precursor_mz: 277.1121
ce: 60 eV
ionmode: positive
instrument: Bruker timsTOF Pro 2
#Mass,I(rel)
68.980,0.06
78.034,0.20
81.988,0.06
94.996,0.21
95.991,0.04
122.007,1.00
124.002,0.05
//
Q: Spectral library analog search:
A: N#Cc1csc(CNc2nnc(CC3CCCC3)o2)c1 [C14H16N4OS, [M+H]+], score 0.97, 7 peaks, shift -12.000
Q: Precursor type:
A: [M+H]+
Q: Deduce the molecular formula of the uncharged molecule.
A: C13H16N4OS
Q: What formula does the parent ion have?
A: C13H17N4OS+
Q: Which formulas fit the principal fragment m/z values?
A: 122.007 C6H4NS+; 94.996 C5H3S+; 81.988 C4H2S+
Q: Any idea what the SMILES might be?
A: CC(C)(C)Cc1nnc(NCc2cc(C#N)cs2)o1
